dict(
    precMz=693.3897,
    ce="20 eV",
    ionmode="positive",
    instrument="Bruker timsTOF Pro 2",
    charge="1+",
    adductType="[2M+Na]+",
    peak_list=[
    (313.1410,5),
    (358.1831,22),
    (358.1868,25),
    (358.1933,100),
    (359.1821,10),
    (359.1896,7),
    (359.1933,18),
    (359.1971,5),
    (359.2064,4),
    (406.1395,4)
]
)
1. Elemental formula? C18H26FN3O2
